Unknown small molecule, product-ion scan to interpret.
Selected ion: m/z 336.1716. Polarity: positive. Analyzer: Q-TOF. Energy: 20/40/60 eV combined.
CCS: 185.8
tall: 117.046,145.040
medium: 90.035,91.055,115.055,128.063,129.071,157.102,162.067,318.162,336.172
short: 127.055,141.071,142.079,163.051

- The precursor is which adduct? [M+H]+
- Neutral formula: C20H21N3O2
- functional_groups: amide, alcohol, benzene ring, pyrimidine
- Elucidated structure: O=C(NCC1(CO)CC(c2ccccc2)C1)c1cc2cccn2cn1
- Which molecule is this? N-{[1-(hydroxymethyl)-3-phenylcyclobutyl]methyl}pyrrolo[1,2-c]pyrimidine-3-carboxamide
